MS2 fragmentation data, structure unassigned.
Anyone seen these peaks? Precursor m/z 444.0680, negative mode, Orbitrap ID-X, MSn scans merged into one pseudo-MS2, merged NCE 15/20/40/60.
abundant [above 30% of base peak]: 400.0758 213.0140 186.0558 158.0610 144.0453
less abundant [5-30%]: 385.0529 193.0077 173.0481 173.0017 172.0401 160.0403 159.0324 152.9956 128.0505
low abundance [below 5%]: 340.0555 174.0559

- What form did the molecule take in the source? [M-H]-
- formula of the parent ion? C20H12F6NO4-
- Assign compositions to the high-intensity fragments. 400.0758 C19H12F6NO2-; 213.0140 C8H3F6-; 186.0558 C11H8NO2-; 158.0610 C10H8NO-; 144.0453 C9H6NO-
- Characteristic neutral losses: CO2 (carbon dioxide) to 400.0758
- Deduce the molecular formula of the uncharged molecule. C20H13F6NO4
- Can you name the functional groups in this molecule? carboxylic acid; methoxy; nitrile; benzene ring; trifluoromethyl
- Which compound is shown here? PROTAC ERRalpha ligand 2
- Structural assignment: OC(=O)C(C#N)=Cc1ccc(OCc2ccc(C(F)(F)F)cc2C(F)(F)F)c(OC)c1
